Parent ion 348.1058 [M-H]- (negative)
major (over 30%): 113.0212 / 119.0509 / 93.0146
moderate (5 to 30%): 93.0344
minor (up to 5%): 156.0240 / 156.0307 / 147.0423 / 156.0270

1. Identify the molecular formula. C18H17F2NO4
2. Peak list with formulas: 113.0212 C6H3F2-; 93.0344 C6H5O-; 93.0146 C6H2F-
3. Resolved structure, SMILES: COC(=O)C(CNC(=O)c1ccc(F)c(F)c1)Cc1ccc(O)cc1
4. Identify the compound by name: methyl 3-[(3,4-difluorophenyl)formamido]-2-[(4-hydroxyphenyl)methyl]propanoate
5. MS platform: Bruker timsTOF Pro 2
6. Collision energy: 60 eV
7. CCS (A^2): 178.4
